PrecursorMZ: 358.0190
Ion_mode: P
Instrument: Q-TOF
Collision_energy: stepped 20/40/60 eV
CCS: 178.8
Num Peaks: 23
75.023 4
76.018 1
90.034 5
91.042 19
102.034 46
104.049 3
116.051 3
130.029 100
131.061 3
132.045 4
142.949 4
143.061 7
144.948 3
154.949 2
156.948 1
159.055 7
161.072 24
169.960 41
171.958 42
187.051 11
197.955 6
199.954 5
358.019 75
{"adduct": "[M+H]+", "formula": "C16H12BrN3O2", "smiles": "c1cc(NC(=O)c2nn(C)c(=O)c3ccccc23)ccc1Br"}
